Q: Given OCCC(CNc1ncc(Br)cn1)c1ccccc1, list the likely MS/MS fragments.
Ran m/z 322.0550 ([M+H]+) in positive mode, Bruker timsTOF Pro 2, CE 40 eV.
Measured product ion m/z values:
91.0551 100 C7H7+
103.0552 6 C8H7+
105.0710 7 C8H9+
107.0484 3
115.0559 8 C9H7+
116.0627 21 C9H8+
128.0629 2 C10H8+
129.0709 20 C10H9+
131.0863 97 C10H11+
173.9671 33 C4H5BrN3+
185.9669 47 C5H5BrN3+
276.0132 4 C12H11BrN3+
